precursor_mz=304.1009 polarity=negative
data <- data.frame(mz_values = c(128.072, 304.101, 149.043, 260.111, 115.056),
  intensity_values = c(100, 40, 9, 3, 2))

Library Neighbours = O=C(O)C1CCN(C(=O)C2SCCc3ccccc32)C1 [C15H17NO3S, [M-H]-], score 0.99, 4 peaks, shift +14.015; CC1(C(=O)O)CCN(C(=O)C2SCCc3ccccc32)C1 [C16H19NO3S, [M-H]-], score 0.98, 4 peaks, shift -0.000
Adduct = [M-H]-
Neutral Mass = 305.1086
Formula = C16H19NO3S
Smiles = O=C(O)C1CCCN(C(=O)C2SCCc3ccccc32)C1
Instrument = Bruker timsTOF Pro 2
Collision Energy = stepped 20/40/60 eV
Ccs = 182.4
